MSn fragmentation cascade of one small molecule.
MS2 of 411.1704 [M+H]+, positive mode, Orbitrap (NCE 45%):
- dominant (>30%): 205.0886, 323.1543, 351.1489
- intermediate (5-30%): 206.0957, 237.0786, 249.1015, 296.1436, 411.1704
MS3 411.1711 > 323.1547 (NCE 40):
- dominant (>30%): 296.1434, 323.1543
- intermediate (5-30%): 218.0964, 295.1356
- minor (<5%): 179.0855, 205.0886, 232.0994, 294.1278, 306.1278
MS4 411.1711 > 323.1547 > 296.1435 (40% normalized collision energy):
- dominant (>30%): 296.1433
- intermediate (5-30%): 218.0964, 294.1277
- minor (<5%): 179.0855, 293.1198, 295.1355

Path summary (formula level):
C26H23N2O3+ -(C3H4O3)-> C23H19N2+ -(CHN)-> C22H18N+
Formula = C26H22N2O3
Class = Organic acids and derivatives > Carboxylic acids and derivatives > Amino acids, peptides, and analogues
Smiles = COC(=O)C(Cc1ccccc1)NC(=O)c1cc(-c2ccccc2)nc2ccccc12
